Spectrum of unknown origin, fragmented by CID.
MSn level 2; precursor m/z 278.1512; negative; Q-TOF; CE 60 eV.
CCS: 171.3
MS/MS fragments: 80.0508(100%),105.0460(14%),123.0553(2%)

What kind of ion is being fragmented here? [M-H]-. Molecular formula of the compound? C14H21N3O3. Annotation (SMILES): Cc1[nH]ccc1C(=O)NC(CC(N)=O)C1CCOCC1. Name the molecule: 3-[(2-methyl-1H-pyrrol-3-yl)formamido]-3-(oxan-4-yl)propanamide.
